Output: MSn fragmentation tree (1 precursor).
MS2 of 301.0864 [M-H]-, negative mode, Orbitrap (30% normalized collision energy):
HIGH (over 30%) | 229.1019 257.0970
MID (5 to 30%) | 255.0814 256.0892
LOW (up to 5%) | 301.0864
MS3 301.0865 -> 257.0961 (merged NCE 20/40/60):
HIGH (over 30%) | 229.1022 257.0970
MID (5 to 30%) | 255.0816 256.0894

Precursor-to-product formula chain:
C20H13O3- -(CO2)-> C19H13O-
1. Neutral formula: C20H14O3
2. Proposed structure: O=C(O)c1ccccc1C(=O)c1ccc2c3c(cccc13)CC2
